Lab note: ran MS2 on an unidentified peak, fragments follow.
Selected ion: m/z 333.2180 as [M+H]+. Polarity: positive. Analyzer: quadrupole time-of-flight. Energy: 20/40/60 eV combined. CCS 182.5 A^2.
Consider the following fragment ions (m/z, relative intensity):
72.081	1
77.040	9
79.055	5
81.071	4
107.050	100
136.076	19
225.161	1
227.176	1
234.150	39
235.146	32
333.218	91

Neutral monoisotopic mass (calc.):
332.2100
Formula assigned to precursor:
C19H29N2O3+
What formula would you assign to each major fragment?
235.146 C13H19N2O2+; 234.150 C14H20NO2+; 136.076 C8H10NO+; 107.050 C7H7O+; 81.071 C6H9+; 79.055 C6H7+; 77.040 C6H5+
Calculated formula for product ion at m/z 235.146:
C13H19N2O2+
What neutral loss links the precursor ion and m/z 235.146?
C6H10O
Diagnostic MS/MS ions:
77.040 = phenyl
What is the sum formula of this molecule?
C19H28N2O3
Rings/DBs:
7
What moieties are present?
amide; phenol; alcohol; tertiary amine; benzene ring
Tentative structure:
C1(N(C)C(=O)CN(Cc2cccc(O)c2)C2CCC(O)CC2)CC1
